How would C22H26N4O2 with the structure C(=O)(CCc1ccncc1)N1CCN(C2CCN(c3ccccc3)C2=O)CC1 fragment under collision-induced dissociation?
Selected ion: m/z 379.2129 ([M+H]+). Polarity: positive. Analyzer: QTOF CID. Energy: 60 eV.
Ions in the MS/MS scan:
Abundant (> 30 %): 106.066 113.108. Less abundant (5–30 %): 77.039 84.082 203.118. Low abundance (≤ 5 %): 79.055 84.069 173.108.
